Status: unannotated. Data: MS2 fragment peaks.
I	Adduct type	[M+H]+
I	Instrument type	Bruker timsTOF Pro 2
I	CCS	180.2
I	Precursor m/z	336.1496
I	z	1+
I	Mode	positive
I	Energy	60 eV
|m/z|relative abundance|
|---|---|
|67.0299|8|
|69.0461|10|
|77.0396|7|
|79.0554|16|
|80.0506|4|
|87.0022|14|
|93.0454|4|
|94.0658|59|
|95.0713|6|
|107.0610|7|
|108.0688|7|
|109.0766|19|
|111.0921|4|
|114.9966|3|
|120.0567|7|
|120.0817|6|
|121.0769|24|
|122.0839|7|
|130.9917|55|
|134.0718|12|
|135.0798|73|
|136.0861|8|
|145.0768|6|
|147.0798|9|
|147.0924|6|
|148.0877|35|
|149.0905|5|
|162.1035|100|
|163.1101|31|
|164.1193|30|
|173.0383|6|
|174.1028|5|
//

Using [M+H]+, the arithmetic 336.1496 - 1.0073 gives 335.1423 Da for M.
Filtering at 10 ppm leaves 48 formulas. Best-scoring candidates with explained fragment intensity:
C15H18F5N3 +0.7 ppm, 99%
C12H22FN5O3S -1.2 ppm, 99%
C15H21N5O2S +2.2 ppm, 99%
Both C15H21N5O2S and C15H18F5N3 account for the product ions equally. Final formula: C15H21N5O2S (+2.2 ppm, RDBE 8).
Taking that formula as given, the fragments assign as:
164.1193 C9H14N3+, loss of C6H8N2O2S
162.1035 C9H12N3+, loss of C6H10N2O2S
148.0877 C8H10N3+, loss of C7H12N2O2S
130.9917 C3H3N2O2S+, loss of C12H19N3
94.0658 C6H8N+, loss of C9H14N4O2S
Fragment-to-structure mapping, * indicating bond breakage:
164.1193 *Nc1nc(C)c2c(n1)CCCC2
162.1035 *Nc1nc(C)c2c(n1)CCCC2
148.0877 *Nc1nc(*)c2c(n1)CCCC2
130.9917 *n1cnc(S(*)(=O)=O)c1
Conclusion: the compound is Cc1nc(NS(=O)(=O)c2cn(C(C)C)cn2)nc2c1CCCC2, formula C15H21N5O2S.
